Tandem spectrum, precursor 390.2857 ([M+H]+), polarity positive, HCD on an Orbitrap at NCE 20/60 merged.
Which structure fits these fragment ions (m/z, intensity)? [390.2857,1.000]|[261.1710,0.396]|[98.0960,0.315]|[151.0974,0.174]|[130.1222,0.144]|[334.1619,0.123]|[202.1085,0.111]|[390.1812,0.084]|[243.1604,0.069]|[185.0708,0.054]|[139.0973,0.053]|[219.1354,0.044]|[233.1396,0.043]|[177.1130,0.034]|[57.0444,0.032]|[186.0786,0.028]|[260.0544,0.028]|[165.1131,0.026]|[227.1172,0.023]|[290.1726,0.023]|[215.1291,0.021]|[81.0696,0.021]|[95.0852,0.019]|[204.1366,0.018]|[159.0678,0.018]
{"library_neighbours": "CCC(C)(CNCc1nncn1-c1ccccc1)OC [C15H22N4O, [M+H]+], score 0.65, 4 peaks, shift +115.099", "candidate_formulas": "C21H43NOS2 (-0.5 ppm), C21H35N5O2 (-1.7 ppm), C18H36FN5O3 (-4.6 ppm); 7 CHNOPSFCl formulas within 5 ppm", "formula": "C21H35N5O2", "fragments": "261.1710 C14H21N4O+, 243.1604 C14H19N4+, 233.1396 C12H17N4O+, 219.1354 C12H17N3O+, 151.0974 C7H11N4+, 139.0973 C6H11N4+, 130.1222 C7H16NO+, 98.0960 C6H12N+", "name": "3-{1-[6-(ETHYLAMINO)PYRIMIDIN-4-YL]PIPERIDIN-4-YL}-1-[4-(METHOXYMETHYL)PIPERIDIN-1-YL]PROPAN-1-ONE", "smiles": "CCNc1cc(N2CCC(CCC(=O)N3CCC(COC)CC3)CC2)ncn1"}
